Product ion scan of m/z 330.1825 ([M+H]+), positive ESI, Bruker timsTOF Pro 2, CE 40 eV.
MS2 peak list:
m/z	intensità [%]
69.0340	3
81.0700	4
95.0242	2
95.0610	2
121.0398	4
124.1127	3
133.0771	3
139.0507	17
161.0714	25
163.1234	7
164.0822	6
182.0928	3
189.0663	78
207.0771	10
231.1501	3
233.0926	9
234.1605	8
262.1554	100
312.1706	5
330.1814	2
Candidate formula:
C18H23N3O3
So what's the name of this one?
N-[4-(2-cyclopropyl-2-methylmorpholine-4-carbonyl)pyridin-2-yl]cyclopropanecarboxamide
Predicted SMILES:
CC1(C2CC2)CN(C(=O)c2ccnc(NC(=O)C3CC3)c2)CCO1
